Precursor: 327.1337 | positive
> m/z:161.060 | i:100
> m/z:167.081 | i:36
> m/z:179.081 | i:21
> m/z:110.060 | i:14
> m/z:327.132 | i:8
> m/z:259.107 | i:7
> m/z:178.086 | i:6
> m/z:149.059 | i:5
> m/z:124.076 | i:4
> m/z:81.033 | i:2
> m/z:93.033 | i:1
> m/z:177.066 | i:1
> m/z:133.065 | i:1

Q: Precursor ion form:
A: [M+H]+
Q: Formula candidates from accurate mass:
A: C18H18N2O4 (-0.7 ppm), C11H18N8O2S (-2.8 ppm), C11H15FN8O3 (+4.0 ppm), C15H19FN2O5 (-4.2 ppm), C8H20Cl2N10 (+4.5 ppm); 27 CHNOPSFCl formulas within 5 ppm
Q: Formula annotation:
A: C18H18N2O4
Q: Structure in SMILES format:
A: COc1cccc(NC(=O)NCC(c2ccco2)c2ccco2)c1
Q: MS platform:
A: Orbitrap ID-X
Q: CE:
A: NCE 15
